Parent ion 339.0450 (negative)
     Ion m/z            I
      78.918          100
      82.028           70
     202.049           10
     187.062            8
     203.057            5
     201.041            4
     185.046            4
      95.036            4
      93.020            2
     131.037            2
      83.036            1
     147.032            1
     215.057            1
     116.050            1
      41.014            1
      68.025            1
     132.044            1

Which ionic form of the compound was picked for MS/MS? [M-H]-
Chemical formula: C13H17BrN4O2
Product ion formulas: 95.036 C3H3N4-; 82.028 C2H2N4-; 78.918 Br-
Annotation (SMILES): CCOc1cc(CNc2ncn[nH]2)cc(Br)c1OCC
Name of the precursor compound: N-(3-bromo-4,5-diethoxybenzyl)-1H-1,2,4-triazol-3-amine
Instrument: Orbitrap ID-X
Collision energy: NCE 60
